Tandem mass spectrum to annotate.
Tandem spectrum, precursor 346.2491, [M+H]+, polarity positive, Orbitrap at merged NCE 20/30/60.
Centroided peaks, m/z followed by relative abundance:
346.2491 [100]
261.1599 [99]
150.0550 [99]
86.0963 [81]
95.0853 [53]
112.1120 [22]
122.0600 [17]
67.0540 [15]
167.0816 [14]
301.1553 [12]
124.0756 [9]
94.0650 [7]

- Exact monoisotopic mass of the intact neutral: 345.2416
- Which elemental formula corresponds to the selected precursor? C20H32N3O2+
- Label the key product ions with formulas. 261.1599 C15H21N2O2+; 150.0550 C8H8NO2+; 112.1120 C7H14N+; 95.0853 C7H11+; 86.0963 C5H12N+
- Peak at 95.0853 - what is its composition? C7H11+
- Neutral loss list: C5H11N (piperidine) to 261.1599
- Formula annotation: C20H31N3O2
- Note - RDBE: 7
- What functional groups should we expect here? amide, methoxy, tertiary amine, pyridine, piperidine
- Molecular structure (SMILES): COc1ccc(CC(=O)NCC2(N3CCCCC3)CCCCC2)nc1
